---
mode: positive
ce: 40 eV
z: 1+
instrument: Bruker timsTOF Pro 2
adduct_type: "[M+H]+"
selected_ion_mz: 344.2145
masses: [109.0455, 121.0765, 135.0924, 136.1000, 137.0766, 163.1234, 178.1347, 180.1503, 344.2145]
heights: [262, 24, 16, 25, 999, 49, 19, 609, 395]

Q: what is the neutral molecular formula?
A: C20H26FN3O
Q: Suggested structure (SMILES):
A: Cn1ccnc1CC1CCCN(C(=O)C(C)(C)c2ccc(F)cc2)C1
